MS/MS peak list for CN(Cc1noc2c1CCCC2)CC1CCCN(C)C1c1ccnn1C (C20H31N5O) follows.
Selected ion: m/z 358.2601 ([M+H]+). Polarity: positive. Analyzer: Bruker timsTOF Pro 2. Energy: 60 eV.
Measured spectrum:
77.0399 / 31% <C6H5+>
79.0553 / 81% <C6H7+>
81.0707 / 51% <C6H9+>
91.0552 / 23% <C7H7+>
93.0584 / 19% <C6H7N+>
108.0817 / 96% <C7H10N+>
136.0765 / 100% <C8H10NO+>
179.1187 / 46% <C10H15N2O+>
